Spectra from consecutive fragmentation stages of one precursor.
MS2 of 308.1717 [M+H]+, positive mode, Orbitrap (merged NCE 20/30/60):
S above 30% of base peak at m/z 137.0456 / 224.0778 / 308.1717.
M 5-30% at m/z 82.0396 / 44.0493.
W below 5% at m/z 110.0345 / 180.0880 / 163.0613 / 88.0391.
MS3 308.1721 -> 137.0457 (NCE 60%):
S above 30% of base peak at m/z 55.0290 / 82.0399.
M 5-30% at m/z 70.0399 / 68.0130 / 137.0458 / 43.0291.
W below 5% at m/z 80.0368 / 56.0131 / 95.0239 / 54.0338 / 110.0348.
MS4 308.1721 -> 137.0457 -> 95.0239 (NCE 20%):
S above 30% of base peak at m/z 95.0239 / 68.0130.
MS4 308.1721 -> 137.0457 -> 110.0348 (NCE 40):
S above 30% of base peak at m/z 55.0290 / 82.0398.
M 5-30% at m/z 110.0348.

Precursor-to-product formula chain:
C14H22N5O3+ -(C9H17NO2)-> C5H5N4O+ -(CH2N2)-> C4H3N2O+
C14H22N5O3+ -(C9H17NO2)-> C5H5N4O+ -(CHN)-> C4H4N3O+
- What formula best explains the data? C14H21N5O3
- Write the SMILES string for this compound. CC(C)CC(C)OC(=O)NC(C)c1nnc2c(=O)[nH]ccn12
